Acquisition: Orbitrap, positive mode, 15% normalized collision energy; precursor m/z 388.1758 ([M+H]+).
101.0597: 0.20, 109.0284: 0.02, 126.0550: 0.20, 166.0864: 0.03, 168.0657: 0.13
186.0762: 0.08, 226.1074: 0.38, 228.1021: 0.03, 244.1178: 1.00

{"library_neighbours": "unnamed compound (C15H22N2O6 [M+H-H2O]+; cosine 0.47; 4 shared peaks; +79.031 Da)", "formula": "C21H25NO6", "groups": "amide, alcohol, benzene ring", "smiles": "CC(=O)NC1C(Oc2cccc3ccccc23)OC2COC(C)(C)OC2C1O", "name": "N-[8-hydroxy-2,2-dimethyl-6-(1-naphthyloxy)hexahydropyrano[3,2-d][1,3]dioxin-7-yl]acetamide"}
